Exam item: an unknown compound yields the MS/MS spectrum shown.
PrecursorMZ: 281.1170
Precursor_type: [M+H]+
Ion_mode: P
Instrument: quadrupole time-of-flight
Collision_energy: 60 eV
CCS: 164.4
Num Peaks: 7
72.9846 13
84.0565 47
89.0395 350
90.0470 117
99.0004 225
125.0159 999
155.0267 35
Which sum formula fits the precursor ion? C13H18ClN4O+. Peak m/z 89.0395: C7H5+. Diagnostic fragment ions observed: 125.0159 = chlorobenzyl. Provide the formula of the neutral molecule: C13H17ClN4O. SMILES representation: COc1cc(Cl)ccc1CNC(C)c1ncnn1C.
